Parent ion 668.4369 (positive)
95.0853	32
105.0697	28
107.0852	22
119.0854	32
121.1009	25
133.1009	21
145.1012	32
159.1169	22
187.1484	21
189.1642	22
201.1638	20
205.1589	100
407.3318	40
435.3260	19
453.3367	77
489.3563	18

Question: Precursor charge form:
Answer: [M+NH4]+
Question: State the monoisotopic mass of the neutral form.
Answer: 650.4030
Question: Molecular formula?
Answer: C36H58O10
Question: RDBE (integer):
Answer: 8
Question: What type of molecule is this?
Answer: Prenol lipids / Terpene glycosides
Question: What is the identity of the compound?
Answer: Arjunglucoside II
Question: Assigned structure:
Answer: CC1(C)CCC2(C(=O)OC3OC(CO)C(O)C(O)C3O)CCC3(C)C(=CCC4C5(C)CC(O)C(O)C(C)(CO)C5CCC43C)C2C1
Question: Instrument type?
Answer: Orbitrap ID-X
Question: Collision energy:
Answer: merged NCE 15/20/60
